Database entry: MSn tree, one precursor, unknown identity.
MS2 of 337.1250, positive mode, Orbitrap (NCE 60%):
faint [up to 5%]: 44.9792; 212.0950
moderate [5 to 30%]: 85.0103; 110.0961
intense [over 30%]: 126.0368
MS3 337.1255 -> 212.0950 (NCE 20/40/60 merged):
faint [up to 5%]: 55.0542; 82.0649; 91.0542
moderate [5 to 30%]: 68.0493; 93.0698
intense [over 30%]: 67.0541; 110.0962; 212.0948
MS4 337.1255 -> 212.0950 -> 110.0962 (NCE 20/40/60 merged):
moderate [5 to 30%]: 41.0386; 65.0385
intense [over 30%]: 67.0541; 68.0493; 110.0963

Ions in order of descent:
C16H22ClN4S+ -(C6H7NS)-> C10H15ClN3+ -(C3H3ClN2)-> C7H12N+
ADDUCT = [M+H]+
FORMULA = C16H21ClN4S
SMILES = Cc1nc(C)c(CN2C3CCC2CC(n2cc(Cl)cn2)C3)s1
